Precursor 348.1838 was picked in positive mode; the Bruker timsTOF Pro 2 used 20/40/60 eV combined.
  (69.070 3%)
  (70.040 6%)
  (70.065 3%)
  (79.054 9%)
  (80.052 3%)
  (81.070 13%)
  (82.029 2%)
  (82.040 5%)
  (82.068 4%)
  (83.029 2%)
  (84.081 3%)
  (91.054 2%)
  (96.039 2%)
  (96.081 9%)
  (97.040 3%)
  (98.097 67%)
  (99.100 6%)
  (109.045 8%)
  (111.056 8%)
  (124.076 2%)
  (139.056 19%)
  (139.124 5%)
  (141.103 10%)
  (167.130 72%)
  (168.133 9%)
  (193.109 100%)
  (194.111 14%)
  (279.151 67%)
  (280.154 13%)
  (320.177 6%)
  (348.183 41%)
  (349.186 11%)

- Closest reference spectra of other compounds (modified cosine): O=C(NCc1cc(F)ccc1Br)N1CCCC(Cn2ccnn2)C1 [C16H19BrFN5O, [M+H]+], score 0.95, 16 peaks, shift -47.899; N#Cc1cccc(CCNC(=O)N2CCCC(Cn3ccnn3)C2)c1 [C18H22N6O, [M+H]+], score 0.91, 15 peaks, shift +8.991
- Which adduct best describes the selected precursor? [M+H]+
- What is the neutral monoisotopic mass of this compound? 347.1758
- Formula: C17H22FN5O2
- Enter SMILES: COc1cc(F)cc(CNC(=O)N2CCCC(Cn3ccnn3)C2)c1
